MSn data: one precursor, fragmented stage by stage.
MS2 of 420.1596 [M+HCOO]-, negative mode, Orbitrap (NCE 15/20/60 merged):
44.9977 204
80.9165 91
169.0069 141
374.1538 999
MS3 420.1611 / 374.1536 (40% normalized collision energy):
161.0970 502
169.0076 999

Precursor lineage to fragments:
C20H26N3O5S-, minus CH2O2 gives C19H24N3O3S-
1. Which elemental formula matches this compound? C19H25N3O3S
2. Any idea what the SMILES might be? O=S(=O)(c1ccc(NCC2(c3ccccc3)CCOCC2)nc1)N(C)C
